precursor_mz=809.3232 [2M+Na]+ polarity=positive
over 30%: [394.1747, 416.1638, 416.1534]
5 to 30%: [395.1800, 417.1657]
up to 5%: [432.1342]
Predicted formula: C22H23N3O4
Precursor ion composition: C44H46N6NaO8+
MS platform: Bruker timsTOF Pro 2
Which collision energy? 40 eV
Collision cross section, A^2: 281.4
